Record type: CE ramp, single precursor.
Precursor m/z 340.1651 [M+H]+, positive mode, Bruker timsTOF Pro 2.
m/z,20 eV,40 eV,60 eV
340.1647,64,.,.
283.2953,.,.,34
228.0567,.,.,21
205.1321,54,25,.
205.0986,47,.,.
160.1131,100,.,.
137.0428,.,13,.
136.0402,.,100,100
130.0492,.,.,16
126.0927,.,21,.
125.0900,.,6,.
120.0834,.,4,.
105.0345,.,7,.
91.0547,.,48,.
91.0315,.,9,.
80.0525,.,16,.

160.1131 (C11H14N+) is most intense at low collision energy but is overtaken by 136.0402 (C7H6NO2+) at high collision energy.
Q: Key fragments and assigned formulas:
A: 205.1321 C12H17N2O+; 205.0986 C11H13N2O2+; 160.1131 C11H14N+; 136.0402 C7H6NO2+; 91.0547 C7H7+
Q: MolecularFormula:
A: C19H21N3O3
Q: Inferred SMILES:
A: Cc1ccnc(O)c1C(=O)NC1CCCN(Cc2ccccc2)C1=O
